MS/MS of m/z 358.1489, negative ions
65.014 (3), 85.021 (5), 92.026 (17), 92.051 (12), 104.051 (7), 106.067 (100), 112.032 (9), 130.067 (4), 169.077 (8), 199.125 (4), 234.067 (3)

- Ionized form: [M-H]-
- From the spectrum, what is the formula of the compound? C18H19F2N5O
- Interpreted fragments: 112.032 C4H3FN3-; 92.051 C6H6N-; 92.026 C4H2N3-
- SMILES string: CCCc1c(C(=O)Nc2cnn(C(F)F)c2)cnn1-c1ccc(C)cc1
- MS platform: Bruker timsTOF Pro 2
- Energy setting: 60 eV
- CCS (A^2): 191.2
